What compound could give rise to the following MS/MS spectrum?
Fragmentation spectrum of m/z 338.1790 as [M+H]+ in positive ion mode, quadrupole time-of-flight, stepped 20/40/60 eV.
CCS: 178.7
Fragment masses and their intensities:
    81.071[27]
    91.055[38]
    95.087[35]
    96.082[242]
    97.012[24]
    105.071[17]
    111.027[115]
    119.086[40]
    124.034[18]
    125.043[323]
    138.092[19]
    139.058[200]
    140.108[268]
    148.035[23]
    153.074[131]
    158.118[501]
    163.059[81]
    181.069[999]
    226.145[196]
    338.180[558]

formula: C18H27NO3S
smiles: Cc1cc(CCCC(=O)N2CCCC(CCC(=O)O)C2)c(C)s1
